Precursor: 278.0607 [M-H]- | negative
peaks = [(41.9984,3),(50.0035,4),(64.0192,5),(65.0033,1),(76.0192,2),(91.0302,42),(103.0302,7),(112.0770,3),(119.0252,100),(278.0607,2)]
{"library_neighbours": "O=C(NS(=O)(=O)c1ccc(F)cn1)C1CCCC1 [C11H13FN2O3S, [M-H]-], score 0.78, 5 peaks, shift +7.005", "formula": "C12H13N3O3S", "fragments": "112.0770 C6H10NO-, 103.0302 C6H3N2-, 64.0192 C4H2N-, 50.0035 C3N-", "smiles": "N#Cc1cncc(S(=O)(=O)NC(=O)C2CCCC2)c1", "instrument": "Orbitrap ID-X, MSn scans merged into one pseudo-MS2", "collision_energy": "merged NCE 20/40/45/60"}
